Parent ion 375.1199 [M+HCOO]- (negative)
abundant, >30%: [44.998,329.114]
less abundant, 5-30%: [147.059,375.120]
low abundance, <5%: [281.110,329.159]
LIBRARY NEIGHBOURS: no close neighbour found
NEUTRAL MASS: 330.1214
FORMULA: C15H20F2N2O2S
SMILES: CSCC(C)NC(=O)NC1CCOC1c1ccc(F)c(F)c1
NAME: rac-1-[(2R,3S)-2-(3,4-difluorophenyl)oxolan-3-yl]-3-[1-(methylsulfanyl)propan-2-yl]urea
INSTRUMENT: Orbitrap ID-X
COLLISION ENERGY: 15% (normalized)
